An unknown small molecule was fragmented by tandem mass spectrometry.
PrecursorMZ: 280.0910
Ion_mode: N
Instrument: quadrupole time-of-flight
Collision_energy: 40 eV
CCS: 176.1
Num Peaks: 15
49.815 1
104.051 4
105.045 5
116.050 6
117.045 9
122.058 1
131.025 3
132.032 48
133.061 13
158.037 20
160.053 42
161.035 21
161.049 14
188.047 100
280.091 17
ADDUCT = [M-H]-
FORMULA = C13H13F2N3O2
SMILES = O=C(c1cc(-c2ccoc2)n[nH]1)N1CC(CC(F)F)C1
